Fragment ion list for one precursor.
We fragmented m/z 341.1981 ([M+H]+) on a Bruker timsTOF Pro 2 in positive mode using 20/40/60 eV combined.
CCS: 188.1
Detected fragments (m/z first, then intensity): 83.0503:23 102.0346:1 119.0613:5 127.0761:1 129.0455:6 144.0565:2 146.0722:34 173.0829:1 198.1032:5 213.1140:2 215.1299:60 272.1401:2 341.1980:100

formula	C19H24N4O2
smiles	O=C(CC1CCOCC1)Nc1nc2ccccc2nc1N1CCCC1
